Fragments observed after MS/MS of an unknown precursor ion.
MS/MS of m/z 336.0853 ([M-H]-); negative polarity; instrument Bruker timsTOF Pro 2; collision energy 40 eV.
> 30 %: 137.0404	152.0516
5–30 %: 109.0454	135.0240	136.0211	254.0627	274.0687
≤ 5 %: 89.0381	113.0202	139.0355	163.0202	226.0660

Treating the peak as [M-H]- leaves a neutral of 336.0853 + 1.0073 = 337.0926 Da.
Formula: C17H14F3NO3, 0.0 ppm, RDBE 10 (one of 81 candidates at 10 ppm).
Given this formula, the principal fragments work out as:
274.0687 C15H10F2NO2-, loss of C2H3FO
152.0516 C8H7FNO-, loss of C9H6F2O2
137.0404 C8H6FO-, loss of C9H7F2NO2
113.0202 C6H3F2-, loss of C11H10FNO3
109.0454 C7H6F-, loss of C10H7F2NO3
Cleavage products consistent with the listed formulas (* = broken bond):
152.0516 *NC(=O)c1cc(C)cc(F)c1
137.0404 *C(=O)c1cc(C)cc(F)c1
113.0202 *c1ccc(F)cc1F
109.0454 *c1cc(C)cc(F)c1
Identification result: 3-(2,4-difluorophenyl)-3-[(3-fluoro-5-methylphenyl)formamido]propanoic acid (C17H14F3NO3) with SMILES Cc1cc(F)cc(C(=O)NC(CC(=O)O)c2ccc(F)cc2F)c1.
